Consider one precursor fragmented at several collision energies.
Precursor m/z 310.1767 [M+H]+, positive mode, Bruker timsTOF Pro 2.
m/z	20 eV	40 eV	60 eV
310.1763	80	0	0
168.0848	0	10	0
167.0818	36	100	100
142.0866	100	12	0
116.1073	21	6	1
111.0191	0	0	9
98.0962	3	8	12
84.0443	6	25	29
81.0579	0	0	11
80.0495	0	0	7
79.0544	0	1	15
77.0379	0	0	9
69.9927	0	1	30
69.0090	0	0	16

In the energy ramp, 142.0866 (C7H12NO2+) starts as the base peak and 167.0818 (C8H11N2O2+) ends as it.
FRAGMENTS	167.0818 C8H11N2O2+, 142.0866 C7H12NO2+, 116.1073 C6H14NO+, 98.0962 C6H12N+, 84.0443 C4H6NO+, 81.0579 C5H7N+, 79.0544 C6H7+, 69.9927 C2NO2+
FORMULA	C15H23N3O4
NAME	N-(5-tert-butyl-1,2-oxazol-3-yl)-2-(2,6-dimethylmorpholin-4-yl)-2-oxoacetamide
SMILES	N(C(=O)C(=O)N1CC(C)OC(C)C1)c1cc(C(C)(C)C)on1
